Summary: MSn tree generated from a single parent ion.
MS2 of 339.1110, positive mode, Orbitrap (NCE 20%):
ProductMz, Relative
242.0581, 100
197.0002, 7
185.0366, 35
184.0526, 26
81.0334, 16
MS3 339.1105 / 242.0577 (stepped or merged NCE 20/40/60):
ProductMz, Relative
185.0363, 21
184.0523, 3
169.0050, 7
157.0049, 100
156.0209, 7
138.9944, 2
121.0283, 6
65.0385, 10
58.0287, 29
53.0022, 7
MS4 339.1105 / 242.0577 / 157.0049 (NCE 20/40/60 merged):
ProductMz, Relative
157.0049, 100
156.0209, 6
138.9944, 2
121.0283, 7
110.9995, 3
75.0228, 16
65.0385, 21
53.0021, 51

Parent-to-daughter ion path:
C16H20ClN2O4+, minus C5H7NO gives C11H13ClNO3+
- Ion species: [M+H]+
- Write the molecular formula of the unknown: C16H19ClN2O4
- Top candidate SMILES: CCOc1cc(CNCc2ccco2)cc(Cl)c1OCC(N)=O
